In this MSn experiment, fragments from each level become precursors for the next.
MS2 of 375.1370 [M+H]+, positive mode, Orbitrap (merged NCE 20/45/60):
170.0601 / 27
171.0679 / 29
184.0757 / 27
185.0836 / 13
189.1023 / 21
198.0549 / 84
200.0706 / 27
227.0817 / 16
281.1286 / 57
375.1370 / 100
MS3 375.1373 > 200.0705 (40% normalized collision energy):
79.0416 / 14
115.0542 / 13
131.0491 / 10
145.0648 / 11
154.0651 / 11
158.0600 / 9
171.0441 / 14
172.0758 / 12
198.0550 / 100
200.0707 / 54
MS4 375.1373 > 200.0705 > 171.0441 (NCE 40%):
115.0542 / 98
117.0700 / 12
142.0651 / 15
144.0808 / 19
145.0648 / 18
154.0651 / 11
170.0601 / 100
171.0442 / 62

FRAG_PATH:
C19H23N2O4S+ -(C7H13NO2S)-> C12H10NO2+ -(CH3N)-> C11H7O2+
1. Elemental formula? C19H22N2O4S
2. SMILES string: CCS(=O)(=O)C1CCN(C(=O)c2cnccc2Oc2ccccc2)CC1
